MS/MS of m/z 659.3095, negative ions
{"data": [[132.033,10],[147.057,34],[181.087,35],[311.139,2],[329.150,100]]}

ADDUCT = [2M-H]-
FORMULA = C18H22N2O4
FRAGMENTS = 329.150 C18H21N2O4-; 181.087 C10H13O3-; 147.057 C8H7N2O-; 132.033 C7H4N2O-
SMILES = COc1ccc(C#N)cc1NC(=O)CC1(C(=O)O)CCCCCC1
INSTRUMENT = Bruker timsTOF Pro 2
COLLISION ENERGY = 40 eV
CCS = 255.2
